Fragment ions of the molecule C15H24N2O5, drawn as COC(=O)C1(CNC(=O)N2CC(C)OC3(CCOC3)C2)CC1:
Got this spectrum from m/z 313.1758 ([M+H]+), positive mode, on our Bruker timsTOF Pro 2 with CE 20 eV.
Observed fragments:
- 88.076 (3) = C4H10NO+
- 101.060 (4) = C5H9O2+
- 158.118 (28) = C8H16NO2+
- 184.097 (9) = C9H14NO3+
- 281.150 (100) = C14H21N2O4+
- 313.176 (47) = C15H25N2O5+
CCS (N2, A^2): 174.4
